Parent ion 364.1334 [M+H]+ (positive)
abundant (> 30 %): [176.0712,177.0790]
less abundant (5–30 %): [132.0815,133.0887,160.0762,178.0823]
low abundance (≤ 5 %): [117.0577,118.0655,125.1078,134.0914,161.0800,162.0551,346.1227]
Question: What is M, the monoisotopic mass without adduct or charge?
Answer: 363.1253
Question: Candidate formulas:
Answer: C17H21N3O4S (+2.3 ppm), C13H27ClFNO5S (-5.9 ppm), C9H20ClF2N7O4 (+7.7 ppm), C13H25Cl2F2N3O2 (-8.4 ppm), C22H21NO2S (-8.7 ppm); 94 CHNOPSFCl formulas within 10 ppm
Question: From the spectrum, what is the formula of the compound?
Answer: C17H21N3O4S
Question: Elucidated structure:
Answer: CC(C)Cn1cnc(S(=O)(=O)N2CCCc3cc(C(=O)O)ccc32)c1
Question: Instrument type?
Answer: Bruker timsTOF Pro 2
Question: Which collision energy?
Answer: 40 eV
Question: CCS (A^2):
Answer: 183.6
